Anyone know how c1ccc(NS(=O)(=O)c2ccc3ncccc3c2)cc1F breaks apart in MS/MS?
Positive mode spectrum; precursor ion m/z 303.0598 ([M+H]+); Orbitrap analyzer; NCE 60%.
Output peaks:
102.0462 3
111.0477 9
128.0493 3
129.0571 100
161.0471 19
